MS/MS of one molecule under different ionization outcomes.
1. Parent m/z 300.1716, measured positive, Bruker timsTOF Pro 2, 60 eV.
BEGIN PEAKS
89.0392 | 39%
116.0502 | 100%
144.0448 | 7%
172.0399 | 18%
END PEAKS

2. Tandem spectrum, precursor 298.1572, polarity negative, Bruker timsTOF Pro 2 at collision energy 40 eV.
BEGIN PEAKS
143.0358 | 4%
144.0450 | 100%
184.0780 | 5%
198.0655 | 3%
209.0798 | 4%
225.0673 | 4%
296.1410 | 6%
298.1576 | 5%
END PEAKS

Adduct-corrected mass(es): 299.1643 from 300.1716 as [M+H]+, 299.1645 from 298.1572 as [M-H]-.
Which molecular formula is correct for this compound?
C17H21N3O2
Can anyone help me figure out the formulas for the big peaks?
from the [M+H]+ precursor, 172.0399 C10H6NO2+, 144.0448 C9H6NO+, 116.0502 C8H6N+
Candidate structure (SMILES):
CC1CN(C(=O)c2cccc3ccc(O)nc23)CC(C)N1C
